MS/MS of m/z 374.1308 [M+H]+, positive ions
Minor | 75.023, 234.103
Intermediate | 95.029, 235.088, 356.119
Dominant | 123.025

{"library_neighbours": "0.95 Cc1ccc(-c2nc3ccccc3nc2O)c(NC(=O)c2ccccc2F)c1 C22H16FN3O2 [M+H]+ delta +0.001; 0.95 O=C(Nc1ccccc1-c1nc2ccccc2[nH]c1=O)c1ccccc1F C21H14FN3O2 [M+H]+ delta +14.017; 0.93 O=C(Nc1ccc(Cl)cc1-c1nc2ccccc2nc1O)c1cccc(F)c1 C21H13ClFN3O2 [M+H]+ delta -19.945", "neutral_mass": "373.1227", "candidate_formulas": "C10H19F3N7O3P (-1.0 ppm), C14H29ClNO4PS (-2.2 ppm), C22H16FN3O2 (+2.3 ppm); 105 CHNOPSFCl formulas within 10 ppm", "formula": "C22H16FN3O2", "groups": "amide; benzene ring; aryl fluoride", "smiles": "c1(C(=O)Nc2ccc(C)cc2-c2nc3ccccc3nc2O)cccc(F)c1", "instrument": "Bruker timsTOF Pro 2", "collision_energy": "40 eV", "ccs": "186.1"}
